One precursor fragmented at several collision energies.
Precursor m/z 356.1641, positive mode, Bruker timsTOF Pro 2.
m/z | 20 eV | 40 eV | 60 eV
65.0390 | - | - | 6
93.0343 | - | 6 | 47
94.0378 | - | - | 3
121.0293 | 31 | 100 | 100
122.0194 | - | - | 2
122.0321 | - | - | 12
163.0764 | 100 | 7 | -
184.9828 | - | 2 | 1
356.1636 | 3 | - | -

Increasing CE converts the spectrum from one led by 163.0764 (C10H11O2+) to one led by 121.0293 (C7H5O2+).
1. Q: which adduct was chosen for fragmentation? [M+H]+
2. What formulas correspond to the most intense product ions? 163.0764 C10H11O2+, 121.0293 C7H5O2+, 93.0343 C6H5O+
3. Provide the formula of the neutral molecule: C16H25N3O4S
4. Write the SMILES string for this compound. CC(C)Oc1ccc(C(=O)N2CCN(S(=O)(=O)N(C)C)CC2)cc1
